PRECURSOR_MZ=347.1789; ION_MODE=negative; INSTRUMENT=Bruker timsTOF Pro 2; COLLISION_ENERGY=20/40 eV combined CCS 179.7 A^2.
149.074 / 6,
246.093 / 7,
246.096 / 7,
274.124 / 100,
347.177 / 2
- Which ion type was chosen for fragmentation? [M-H]-
- Monoisotopic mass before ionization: 348.1849
- MolecularFormula: C19H25FN2O3
- formula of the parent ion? C19H24FN2O3-
- Assign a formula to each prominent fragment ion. 246.096 C14H13FNO2-
- Propose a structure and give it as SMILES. C(=O)(CC1(O)CCCN(C(=O)C2(c3cccc(F)c3)CCC2)C1)NC
